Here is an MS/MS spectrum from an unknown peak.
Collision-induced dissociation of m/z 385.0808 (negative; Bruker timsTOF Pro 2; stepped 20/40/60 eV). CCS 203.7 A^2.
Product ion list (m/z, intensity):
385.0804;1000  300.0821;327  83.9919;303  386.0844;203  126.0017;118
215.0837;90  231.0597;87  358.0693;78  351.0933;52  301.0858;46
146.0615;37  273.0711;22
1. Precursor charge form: [M-H]-
2. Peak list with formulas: 300.0821 C15H14N3O2S-, 231.0597 C12H11N2OS-, 215.0837 C12H11N2O2-, 146.0615 C9H8NO-, 126.0017 C5H4NOS-, 83.9919 C3H2NS-
3. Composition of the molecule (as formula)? C18H18N4O2S2
4. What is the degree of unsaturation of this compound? 12
5. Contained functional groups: amide, benzene ring, thiazole
6. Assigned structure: CC(NC(=O)c1ccc(C(=O)NC(C)c2cncs2)cc1)c1cncs1
7. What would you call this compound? N1,N4-bis[(1S)-1-(1,3-thiazol-5-yl)ethyl]benzene-1,4-dicarboxamide
